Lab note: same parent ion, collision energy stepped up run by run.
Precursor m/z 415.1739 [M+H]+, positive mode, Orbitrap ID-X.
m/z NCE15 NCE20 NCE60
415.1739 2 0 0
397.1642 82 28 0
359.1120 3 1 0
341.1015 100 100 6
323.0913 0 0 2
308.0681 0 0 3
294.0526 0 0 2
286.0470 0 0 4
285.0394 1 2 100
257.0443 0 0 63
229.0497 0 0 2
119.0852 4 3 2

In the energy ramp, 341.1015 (C19H17O6+) starts as the base peak and 285.0394 (C15H9O6+) ends as it.
- What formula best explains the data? C23H26O7
- Any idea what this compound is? Garcinone C
- SMILES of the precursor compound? CC(C)=CCc1c(O)cc2oc3cc(O)c(O)c(CCC(C)(C)O)c3c(=O)c2c1O
- Taxa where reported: Garcinia mangostana, Garcinia xipshuanbannaensis
